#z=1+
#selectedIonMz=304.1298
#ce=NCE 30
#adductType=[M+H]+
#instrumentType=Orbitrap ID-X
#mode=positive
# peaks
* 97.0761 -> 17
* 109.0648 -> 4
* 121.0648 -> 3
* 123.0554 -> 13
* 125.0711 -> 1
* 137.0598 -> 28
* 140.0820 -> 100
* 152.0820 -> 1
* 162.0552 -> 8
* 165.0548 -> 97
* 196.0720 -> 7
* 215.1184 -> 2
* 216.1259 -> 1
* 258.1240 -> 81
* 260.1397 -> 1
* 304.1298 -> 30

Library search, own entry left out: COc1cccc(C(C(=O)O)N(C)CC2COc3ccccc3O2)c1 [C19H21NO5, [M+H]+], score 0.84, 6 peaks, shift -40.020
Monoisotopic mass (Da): 303.1219
Candidate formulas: C10H20F3N3O2S (-1.0 ppm), C8H14F5N7 (-1.9 ppm), C15H17N3O4 (+2.0 ppm), C12H21ClF3NO2 (+4.1 ppm); 19 CHNOPSFCl formulas within 5 ppm
From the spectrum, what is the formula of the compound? C15H17N3O4
Proposed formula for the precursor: C15H18N3O4+
Assign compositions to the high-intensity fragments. 258.1240 C14H16N3O2+; 196.0720 C8H10N3O3+; 165.0548 C9H9O3+; 162.0552 C9H8NO2+; 140.0820 C6H10N3O+; 137.0598 C8H9O2+; 123.0554 C6H7N2O+; 97.0761 C5H9N2+
Which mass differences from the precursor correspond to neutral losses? CH2O2 (formic acid (or H2O + CO)) to 258.1240
What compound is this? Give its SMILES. COc1ccc(C(NC(=O)c2cc(C)nn2C)C(=O)O)cc1
